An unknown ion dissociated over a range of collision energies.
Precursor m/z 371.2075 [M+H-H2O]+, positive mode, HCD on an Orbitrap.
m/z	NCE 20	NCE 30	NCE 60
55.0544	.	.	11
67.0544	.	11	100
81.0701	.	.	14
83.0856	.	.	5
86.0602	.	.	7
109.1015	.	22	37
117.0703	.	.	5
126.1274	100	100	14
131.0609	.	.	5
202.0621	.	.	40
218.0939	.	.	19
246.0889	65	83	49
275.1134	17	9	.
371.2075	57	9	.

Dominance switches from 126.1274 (C8H16N+) to 67.0544 (C5H7+) across the collision energy range.
Question: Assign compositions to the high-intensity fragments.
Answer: 275.1134 C13H15N4O3+, 246.0889 C12H12N3O3+, 202.0621 C10H8N3O2+, 126.1274 C8H16N+, 109.1015 C8H13+, 81.0701 C6H9+, 67.0544 C5H7+, 55.0544 C4H7+
Question: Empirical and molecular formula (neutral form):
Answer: C20H28N4O4
Question: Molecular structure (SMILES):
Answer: C1CCCC(O)(CNC(=O)Nc2ccc3nc(N4CCOCC4)oc3c2)CC1
